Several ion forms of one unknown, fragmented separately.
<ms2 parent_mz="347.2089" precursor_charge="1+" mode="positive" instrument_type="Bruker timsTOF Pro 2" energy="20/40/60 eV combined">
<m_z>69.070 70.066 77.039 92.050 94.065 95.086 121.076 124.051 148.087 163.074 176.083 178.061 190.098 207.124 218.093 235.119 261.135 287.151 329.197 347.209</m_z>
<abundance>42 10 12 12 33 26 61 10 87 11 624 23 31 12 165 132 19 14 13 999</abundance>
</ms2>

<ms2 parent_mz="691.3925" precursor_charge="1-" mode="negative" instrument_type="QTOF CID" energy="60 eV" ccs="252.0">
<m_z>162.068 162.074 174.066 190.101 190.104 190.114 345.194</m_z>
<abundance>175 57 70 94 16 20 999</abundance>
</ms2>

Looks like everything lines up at 346.2016 from 347.2089 as [M+H]+, 346.1999 from 691.3925 as [2M-H]- neutral.
Assigned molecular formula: C18H26N4O3
Fragmentation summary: from the [2M-H]- precursor, 345.194 C18H25N4O3-, 190.101 C10H12N3O-, 174.066 C9H8N3O-, 162.068 C8H8N3O-
Any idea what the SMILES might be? Cc1nc2cc(O)nn2c(C)c1CCC(=O)NC1CC(C)OC(C)C1
